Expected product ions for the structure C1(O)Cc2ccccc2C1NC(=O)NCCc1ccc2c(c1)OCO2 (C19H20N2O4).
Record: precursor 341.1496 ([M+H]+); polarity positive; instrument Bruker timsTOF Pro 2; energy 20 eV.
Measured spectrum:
133.0652/77
149.0602/54
150.0919/24
166.0869/12
192.0654/10
209.0927/100
341.1496/5
Ion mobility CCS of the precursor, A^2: 170.0
